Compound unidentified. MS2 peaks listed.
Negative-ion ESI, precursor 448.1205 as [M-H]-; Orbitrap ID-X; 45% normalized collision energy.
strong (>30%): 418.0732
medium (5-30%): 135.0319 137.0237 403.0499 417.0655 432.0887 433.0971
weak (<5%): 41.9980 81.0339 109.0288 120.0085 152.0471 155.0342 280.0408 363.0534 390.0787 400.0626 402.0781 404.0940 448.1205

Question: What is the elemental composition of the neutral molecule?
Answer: C25H20FNO6
Question: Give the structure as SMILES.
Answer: COc1cc(C(=O)Nc2ccc3oc(-c4ccccc4F)cc(=O)c3c2)cc(OC)c1OC
